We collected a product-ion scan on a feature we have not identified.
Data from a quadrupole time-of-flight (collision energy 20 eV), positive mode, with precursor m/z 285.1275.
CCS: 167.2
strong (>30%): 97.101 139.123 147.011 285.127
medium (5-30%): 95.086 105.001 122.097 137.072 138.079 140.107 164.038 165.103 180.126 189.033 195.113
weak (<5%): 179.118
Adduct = [M+H]+
Formula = C13H20N2O3S
Smiles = CC1CCCC(c2noc(CS(=O)(=O)C3CC3)n2)C1
